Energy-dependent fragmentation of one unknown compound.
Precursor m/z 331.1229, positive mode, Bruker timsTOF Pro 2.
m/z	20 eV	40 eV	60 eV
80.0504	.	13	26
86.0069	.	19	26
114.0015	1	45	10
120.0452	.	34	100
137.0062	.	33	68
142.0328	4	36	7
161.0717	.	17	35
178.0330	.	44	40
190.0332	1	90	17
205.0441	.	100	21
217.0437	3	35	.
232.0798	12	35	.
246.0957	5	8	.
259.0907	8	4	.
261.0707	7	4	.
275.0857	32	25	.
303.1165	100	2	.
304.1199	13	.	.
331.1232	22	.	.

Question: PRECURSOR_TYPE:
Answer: [M+H]+
Question: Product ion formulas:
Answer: 190.0332 C10H8NOS+, 178.0330 C9H8NOS+, 86.0069 C3H4NS+
Question: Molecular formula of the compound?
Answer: C16H18N4O2S
Question: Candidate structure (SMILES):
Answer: CCCOc1ccc(-c2nc(-c3cn(CCO)nn3)cs2)cc1
